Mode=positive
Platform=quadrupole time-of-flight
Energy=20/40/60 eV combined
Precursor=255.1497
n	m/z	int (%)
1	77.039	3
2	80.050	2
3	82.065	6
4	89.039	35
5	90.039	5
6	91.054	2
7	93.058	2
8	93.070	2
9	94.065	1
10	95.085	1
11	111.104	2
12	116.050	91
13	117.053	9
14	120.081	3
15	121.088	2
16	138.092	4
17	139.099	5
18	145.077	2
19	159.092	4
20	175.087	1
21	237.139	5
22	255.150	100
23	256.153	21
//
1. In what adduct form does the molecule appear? [M+H]+
2. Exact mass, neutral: 254.1419
3. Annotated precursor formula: C16H19N2O+
4. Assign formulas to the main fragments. 237.139 C16H17N2+; 159.092 C10H11N2+; 139.099 C8H13NO+; 138.092 C8H12NO+; 120.081 C8H10N+; 116.050 C8H6N+; 89.039 C7H5+; 82.065 C5H8N+
5. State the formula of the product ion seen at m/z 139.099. C8H13NO+
6. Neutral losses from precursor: H2O (water) to 237.139
7. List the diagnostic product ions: 77.039 = phenyl
8. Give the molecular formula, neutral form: C16H18N2O
9. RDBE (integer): 9
10. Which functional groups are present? tertiary amine; nitrile; benzene ring; pyrrolidine
11. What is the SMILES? N#Cc1ccc(CN2CC3C4CCC(O4)C3C2)cc1
12. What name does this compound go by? 4-({10-oxa-4-azatricyclo[5.2.1.0,2,6]decan-4-yl}methyl)benzonitrile
